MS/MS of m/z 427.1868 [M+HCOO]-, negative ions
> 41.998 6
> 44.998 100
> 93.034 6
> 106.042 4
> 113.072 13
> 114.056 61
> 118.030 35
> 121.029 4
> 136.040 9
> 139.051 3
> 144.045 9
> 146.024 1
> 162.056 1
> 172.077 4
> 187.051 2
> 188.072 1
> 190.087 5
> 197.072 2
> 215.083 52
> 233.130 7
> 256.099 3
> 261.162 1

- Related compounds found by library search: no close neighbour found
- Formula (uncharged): C22H26N2O4
- Formula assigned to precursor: C23H27N2O6-
- Assign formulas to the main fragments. 233.130 C13H17N2O2-, 215.083 C12H11N2O2-, 144.045 C9H6NO-, 136.040 C7H6NO2-, 118.030 C7H4NO-, 113.072 C5H9N2O-, 93.034 C6H5O-, 41.998 CNO-
- Substructures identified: amide; phenol; benzene ring; pyrrolidine
- Predicted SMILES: C(CNC(=O)C1CCCN1C(=O)c1ccccc1OCC)c1ccc(O)cc1
- Which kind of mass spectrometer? Orbitrap ID-X
- Energy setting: NCE 60
